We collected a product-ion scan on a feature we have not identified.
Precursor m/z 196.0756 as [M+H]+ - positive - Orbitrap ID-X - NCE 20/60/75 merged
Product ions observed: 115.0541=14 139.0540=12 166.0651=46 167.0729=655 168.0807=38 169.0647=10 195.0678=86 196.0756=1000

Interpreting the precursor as [M+H]+ gives M = 196.0756 - 1.0073, i.e. 195.0683 Da.
Candidate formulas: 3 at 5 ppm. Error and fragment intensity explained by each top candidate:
C13H9NO -0.5 ppm, 100%
C5H11ClFN5 -1.9 ppm, 13%
C5H13N3O3S +2.9 ppm, 0%
Evidence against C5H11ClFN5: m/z 167.0729 is matched only by C12H9N+ from C13H9NO.
Best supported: C13H9NO, mass error -0.5 ppm, RDBE 10.
The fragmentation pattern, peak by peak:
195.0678 C13H9NO+, loss of H
168.0807 C12H10N+, loss of carbon monoxide (CO)
167.0729 C12H9N+, loss of CHO
166.0651 C12H8N+, loss of formaldehyde (CH2O)
Annotated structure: acridone (C13H9NO), c1ccc2c(=O)c3ccccc3[nH]c2c1
NP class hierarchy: Alkaloids > Anthranilic acid alkaloids
